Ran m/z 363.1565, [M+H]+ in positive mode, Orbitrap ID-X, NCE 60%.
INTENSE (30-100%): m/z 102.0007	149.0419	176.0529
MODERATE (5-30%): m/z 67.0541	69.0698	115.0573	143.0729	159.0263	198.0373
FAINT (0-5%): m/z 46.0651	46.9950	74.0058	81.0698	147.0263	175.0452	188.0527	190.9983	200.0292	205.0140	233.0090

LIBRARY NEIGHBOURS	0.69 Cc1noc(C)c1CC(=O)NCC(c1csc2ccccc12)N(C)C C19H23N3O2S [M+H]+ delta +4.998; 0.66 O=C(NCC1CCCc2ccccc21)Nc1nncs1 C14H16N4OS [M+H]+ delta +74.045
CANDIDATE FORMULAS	C17H27ClO6 (-1.1 ppm), C19H26N2OS2 (+1.6 ppm), C24H20F2O (+2.8 ppm); 45 CHNOPSFCl formulas within 5 ppm
FORMULA	C19H26N2OS2
FRAGMENTS	176.0529 C10H10NS+; 149.0419 C9H9S+; 102.0007 C3H4NOS+; 69.0698 C5H9+; 67.0541 C5H7+
NAME	N-[2-(1-benzothiophen-3-yl)-2-(dimethylamino)ethyl]-2-(cyclopentylsulfanyl)acetamide
SMILES	C1(SCC(=O)NCC(c2csc3ccccc23)N(C)C)CCCC1
